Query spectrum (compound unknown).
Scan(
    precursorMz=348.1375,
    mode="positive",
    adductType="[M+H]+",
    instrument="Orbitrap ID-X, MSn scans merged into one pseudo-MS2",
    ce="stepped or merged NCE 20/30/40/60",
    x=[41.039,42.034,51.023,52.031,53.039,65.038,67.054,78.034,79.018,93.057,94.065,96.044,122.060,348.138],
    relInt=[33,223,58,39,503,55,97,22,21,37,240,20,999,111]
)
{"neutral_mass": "347.1304", "precursor_ion": "C17H22N3O3S+", "fragments": "122.060 C7H8NO+, 94.065 C6H8N+, 67.054 C5H7+, 65.038 C5H5+, 53.039 C4H5+, 52.031 C4H4+, 51.023 C4H3+, 42.034 C2H4N+", "formula": "C17H21N3O3S", "rdbe": "9", "groups": "methoxy, tertiary amine, sulfonamide, benzene ring, pyridine, pyrrolidine", "name": "N-{1-[(6-METHOXYPYRIDIN-3-YL)METHYL]PYRROLIDIN-3-YL}BENZENESULFONAMIDE", "smiles": "c1ccccc1S(=O)(=O)NC1CCN(Cc2ccc(OC)nc2)C1"}
